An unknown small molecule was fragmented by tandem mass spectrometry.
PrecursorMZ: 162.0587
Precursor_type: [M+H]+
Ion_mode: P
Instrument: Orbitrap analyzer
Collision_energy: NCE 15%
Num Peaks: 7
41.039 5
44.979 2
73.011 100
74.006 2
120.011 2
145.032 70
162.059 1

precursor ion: C6H12NO2S+
formula: C6H11NO2S
rdbe: 2
np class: Amino acids and Peptides > Small peptides
name: S-allyl-L-cysteine
smiles: C=CCSCC(N)C(=O)O
main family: Amaryllidaceae
